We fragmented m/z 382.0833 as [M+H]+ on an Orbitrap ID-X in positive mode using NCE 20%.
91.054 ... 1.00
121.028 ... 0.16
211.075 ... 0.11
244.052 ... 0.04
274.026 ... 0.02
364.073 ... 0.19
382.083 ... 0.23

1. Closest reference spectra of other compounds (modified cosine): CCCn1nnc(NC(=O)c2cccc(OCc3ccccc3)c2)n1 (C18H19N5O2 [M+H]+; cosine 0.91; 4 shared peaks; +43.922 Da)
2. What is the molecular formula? C21H16ClNO4
3. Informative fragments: 91.054 = benzyl/tropylium
4. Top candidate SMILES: c1cc(C(=O)Nc2ccc(Cl)c(C(=O)O)c2)ccc1OCc1ccccc1
